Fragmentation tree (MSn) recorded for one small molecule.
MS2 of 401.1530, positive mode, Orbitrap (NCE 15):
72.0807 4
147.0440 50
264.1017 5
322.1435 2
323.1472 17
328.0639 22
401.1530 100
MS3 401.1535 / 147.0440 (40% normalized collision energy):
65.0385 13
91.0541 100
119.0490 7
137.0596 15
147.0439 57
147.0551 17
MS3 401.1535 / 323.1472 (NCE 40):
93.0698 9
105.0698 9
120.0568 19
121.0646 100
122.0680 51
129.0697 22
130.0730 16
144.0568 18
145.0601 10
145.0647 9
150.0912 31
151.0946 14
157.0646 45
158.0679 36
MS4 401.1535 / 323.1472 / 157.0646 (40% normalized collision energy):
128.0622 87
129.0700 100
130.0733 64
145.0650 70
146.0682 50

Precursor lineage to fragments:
C21H25N2O4S+, minus C12H18N2O2S gives C9H7O2+
Which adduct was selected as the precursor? [M+H]+
Deduce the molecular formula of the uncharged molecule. C21H24N2O4S
Structural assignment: c1c(S(=O)(=O)N(CC)CC)ccc2c1CCN2C(=O)c1ccc2c(c1)CCO2
